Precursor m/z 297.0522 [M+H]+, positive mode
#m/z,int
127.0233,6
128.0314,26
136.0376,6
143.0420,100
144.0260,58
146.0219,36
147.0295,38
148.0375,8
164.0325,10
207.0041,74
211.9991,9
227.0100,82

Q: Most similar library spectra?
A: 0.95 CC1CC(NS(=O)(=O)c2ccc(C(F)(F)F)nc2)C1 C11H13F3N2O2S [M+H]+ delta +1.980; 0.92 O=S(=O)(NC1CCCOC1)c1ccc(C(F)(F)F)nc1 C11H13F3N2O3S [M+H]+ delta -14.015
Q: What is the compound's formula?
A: C10H11F3N2O3S
Q: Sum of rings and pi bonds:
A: 5
Q: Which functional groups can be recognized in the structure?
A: sulfonamide, pyridine, trifluoromethyl
Q: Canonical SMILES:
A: O=S(=O)(NC1CCOC1)c1ccc(C(F)(F)F)nc1
Q: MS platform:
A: Bruker timsTOF Pro 2
Q: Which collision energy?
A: 40 eV
Q: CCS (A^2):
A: 157.8
